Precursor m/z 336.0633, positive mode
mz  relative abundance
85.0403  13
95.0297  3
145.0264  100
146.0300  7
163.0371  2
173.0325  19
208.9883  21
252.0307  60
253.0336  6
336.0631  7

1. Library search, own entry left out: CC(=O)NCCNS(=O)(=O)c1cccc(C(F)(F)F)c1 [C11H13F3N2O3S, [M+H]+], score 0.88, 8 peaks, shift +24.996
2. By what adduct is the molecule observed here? [M+H]+
3. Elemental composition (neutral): C12H12F3N3O3S
4. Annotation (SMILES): Cc1noc(C(C)NS(=O)(=O)c2cccc(C(F)(F)F)c2)n1
5. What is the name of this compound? N-[1-(3-methyl-1,2,4-oxadiazol-5-yl)ethyl]-3-(trifluoromethyl)benzene-1-sulfonamide
6. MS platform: Bruker timsTOF Pro 2
7. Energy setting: 20/40/60 eV combined
8. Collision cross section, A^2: 170.8
